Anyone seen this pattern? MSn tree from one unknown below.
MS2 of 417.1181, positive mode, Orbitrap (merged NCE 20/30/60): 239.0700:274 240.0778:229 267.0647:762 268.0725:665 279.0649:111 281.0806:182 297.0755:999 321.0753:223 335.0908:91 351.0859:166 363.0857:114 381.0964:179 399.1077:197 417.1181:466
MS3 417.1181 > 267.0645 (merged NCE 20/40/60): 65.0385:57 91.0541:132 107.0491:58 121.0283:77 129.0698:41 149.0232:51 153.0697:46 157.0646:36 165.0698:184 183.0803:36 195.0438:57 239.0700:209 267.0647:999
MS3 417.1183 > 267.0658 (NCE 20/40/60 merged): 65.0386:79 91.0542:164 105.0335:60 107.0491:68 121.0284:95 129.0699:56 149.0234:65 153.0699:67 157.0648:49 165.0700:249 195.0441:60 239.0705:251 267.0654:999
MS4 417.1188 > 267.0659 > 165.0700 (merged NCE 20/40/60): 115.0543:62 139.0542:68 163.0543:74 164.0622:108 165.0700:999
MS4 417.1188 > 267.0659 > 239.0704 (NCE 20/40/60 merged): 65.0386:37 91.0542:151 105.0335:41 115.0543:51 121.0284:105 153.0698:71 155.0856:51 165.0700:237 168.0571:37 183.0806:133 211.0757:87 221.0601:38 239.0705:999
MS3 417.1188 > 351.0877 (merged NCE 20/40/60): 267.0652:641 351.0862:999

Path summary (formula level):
C21H21O9+ -(C5H10O5)-> C16H11O4+ -(CO)-> C15H11O3+
C21H21O9+ -(CH6O3)-> C20H15O6+
Question: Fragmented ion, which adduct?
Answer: [M+H]+
Question: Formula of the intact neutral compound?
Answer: C21H20O9
Question: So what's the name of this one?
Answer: Puerarin
Question: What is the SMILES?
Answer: O=c1c(-c2ccc(O)cc2)coc2c(C3OC(CO)C(O)C(O)C3O)c(O)ccc12
Question: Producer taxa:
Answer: Pueraria montana, Pueraria tuberosa, Pueraria edulis, Pueraria calycina
